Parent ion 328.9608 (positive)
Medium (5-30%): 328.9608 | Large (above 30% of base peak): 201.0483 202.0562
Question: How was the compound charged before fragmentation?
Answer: [M+H]+
Question: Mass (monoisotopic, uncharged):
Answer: 327.9531
Question: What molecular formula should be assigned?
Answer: C11H9IN2S
Question: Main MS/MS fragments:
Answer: 202.0562 C11H10N2S+; 201.0483 C11H9N2S+
Question: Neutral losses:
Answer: I (an iodine radical) to 202.0562; HI (hydrogen iodide) to 201.0483
Question: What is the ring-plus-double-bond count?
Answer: 8
Question: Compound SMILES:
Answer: Cc1ccc(Sc2ncccc2I)nc1
Question: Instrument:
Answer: Orbitrap ID-X
Question: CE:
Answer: NCE 30
